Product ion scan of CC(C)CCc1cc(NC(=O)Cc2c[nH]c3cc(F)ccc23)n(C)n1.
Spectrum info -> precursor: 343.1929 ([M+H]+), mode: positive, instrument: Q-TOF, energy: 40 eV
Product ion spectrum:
**Intense** 194.130 [C10H16N3O+]
**Moderate** 168.151 [C9H18N3+]; 124.051 [C5H6N3O+]; 148.057 [C9H7FN+]
CCS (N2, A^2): 190.2
